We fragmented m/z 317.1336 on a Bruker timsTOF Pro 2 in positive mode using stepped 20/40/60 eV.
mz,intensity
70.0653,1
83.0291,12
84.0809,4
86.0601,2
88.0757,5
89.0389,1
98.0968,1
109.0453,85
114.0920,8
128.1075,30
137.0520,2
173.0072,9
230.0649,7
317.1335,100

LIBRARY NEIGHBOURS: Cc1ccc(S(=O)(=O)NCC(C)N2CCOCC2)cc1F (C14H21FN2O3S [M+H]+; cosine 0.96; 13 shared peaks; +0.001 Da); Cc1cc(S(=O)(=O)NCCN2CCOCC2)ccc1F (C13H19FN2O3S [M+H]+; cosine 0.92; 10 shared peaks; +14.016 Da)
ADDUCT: [M+H]+
CANDIDATE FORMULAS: C22H17FO (-0.1 ppm), C14H21FN2O3S (+2.0 ppm), C15H22FO4P (+7.4 ppm), C14H18F2N2O4 (+9.0 ppm); 51 CHNOPSFCl formulas within 10 ppm
FORMULA: C14H21FN2O3S
FRAGMENTS: 173.0072 C7H6FO2S+, 128.1075 C7H14NO+, 109.0453 C7H6F+
DIAGNOSTIC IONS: 109.0453 = fluorobenzyl
NAME: 5-fluoro-2-methyl-N-[2-(morpholin-4-yl)propyl]benzene-1-sulfonamide
SMILES: Cc1ccc(F)cc1S(=O)(=O)NCC(C)N1CCOCC1
